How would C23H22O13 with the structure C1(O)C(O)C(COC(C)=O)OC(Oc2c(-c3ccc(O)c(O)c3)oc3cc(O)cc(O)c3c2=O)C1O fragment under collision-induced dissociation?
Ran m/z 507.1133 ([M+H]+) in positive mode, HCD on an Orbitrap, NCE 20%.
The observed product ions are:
large (> 30 %): m/z 303.0505 [C15H11O7+]
medium (5–30 %): m/z 127.0390 [C6H7O3+] 187.0605 [C8H11O5+]
small (≤ 5 %): m/z 109.0285 [C6H5O2+] 145.0497 [C6H9O4+] 299.0557 [C16H11O6+]
